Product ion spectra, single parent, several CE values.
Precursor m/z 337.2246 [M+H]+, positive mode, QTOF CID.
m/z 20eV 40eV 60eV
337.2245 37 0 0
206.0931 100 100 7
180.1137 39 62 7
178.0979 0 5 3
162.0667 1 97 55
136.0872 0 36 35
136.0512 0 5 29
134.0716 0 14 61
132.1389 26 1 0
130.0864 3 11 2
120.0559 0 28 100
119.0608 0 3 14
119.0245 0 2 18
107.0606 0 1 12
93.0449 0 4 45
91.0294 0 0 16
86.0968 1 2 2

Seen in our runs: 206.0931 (C10H12N3O2+) tops the low-energy scan, 120.0559 (C6H6N3+) tops the high-energy scan.
1. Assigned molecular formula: C17H28N4O3
2. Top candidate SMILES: C(C)(C)C(COCC)NC(=O)Nc1cccnc1N1CCOCC1
